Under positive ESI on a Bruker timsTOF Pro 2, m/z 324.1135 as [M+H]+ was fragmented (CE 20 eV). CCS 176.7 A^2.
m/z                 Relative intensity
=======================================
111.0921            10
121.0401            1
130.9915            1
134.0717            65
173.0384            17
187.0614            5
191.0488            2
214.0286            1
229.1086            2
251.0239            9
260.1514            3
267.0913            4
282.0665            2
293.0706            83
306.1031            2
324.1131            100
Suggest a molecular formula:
C13H17N5O3S
What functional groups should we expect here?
amide; aniline nitrogen; sulfonamide; pyridine; imidazole
Elucidated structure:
CNC(=O)c1cccnc1NS(=O)(=O)c1cn(C(C)C)cn1
